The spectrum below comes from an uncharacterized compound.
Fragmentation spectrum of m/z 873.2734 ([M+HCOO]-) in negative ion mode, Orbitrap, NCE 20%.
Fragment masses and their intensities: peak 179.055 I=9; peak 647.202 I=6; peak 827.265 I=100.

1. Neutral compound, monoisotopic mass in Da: 828.2747
2. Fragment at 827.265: C30H51O26-
3. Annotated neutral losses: CH2O2 (formic acid from the adduct) to 827.265
4. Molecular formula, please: C30H52O26
5. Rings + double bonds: 5
6. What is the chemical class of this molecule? Organooxygen compounds / Carbohydrates and carbohydrate conjugates
7. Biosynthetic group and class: Carbohydrates / Saccharides / Polysaccharides
8. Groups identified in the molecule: alcohol, glycoside
9. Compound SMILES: OCC1OC(OC2(COC3(COC4(COC5(CO)OC(CO)C(O)C5O)OC(CO)C(O)C4O)OC(CO)C(O)C3O)OC(CO)C(O)C2O)C(O)C(O)C1O
10. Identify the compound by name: 1F-Fructofuranosylnystose
11. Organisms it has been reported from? Saussurea costus, Allium cepa
